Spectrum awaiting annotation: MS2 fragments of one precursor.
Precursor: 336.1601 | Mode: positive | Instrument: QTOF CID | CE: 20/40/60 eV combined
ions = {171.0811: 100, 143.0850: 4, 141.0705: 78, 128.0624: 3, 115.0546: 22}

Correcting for [M+H]+, the parent compound comes out at 336.1601 - 1.0073 = 335.1528 Da.
10 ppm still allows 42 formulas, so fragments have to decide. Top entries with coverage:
C14H21N7OS 0.0 ppm, 98%
C18H22FNO4 -1.4 ppm, 98%
C21H21NO3 +2.0 ppm, 98%
Tied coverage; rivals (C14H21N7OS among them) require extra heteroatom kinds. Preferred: C21H21NO3, +2.0 ppm, RDBE 12.
Major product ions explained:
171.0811 C12H11O+, loss of C9H11NO2
143.0850 C11H11+, loss of C10H11NO3
141.0705 C11H9+, loss of C10H13NO3
128.0624 C10H8+, loss of C11H14NO3
115.0546 C9H7+, loss of C12H15NO3
Substructures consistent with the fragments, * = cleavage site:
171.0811 *Cc1c(OC)ccc2ccccc12
143.0850 *Cc1c(*)ccc2ccccc12
141.0705 *Cc1c(*)ccc2ccccc12
128.0624 *c1ccc2ccccc2c1*
Everything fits [(2,3-dihydro-1,4-benzodioxin-5-yl)methyl][(2-methoxynaphthalen-1-yl)methyl]amine, C21H21NO3, SMILES COc1ccc2ccccc2c1CNCc1cccc2c1OCCO2.
